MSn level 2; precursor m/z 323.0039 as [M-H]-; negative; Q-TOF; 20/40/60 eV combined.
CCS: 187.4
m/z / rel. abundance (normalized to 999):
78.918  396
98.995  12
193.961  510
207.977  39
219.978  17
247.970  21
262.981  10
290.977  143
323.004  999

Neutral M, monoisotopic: 324.0110
Elemental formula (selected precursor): C13H12BrN2O3-
Which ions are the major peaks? 290.977 C12H8BrN2O2-, 193.961 C8H5BrN-, 78.918 Br-
Label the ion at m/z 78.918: Br-
Which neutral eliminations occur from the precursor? CH4O (methanol) to 290.977
Hallmark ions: 78.918 = bromide
What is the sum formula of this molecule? C13H13BrN2O3
RDBE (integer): 8
Contained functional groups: ester, amide, methoxy, benzene ring, indole, aryl bromide
Please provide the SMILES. COC(=O)CNC(=O)Cc1c[nH]c2cc(Br)ccc12
Q: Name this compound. methyl 2-[2-(6-bromo-1H-indol-3-yl)acetamido]acetate
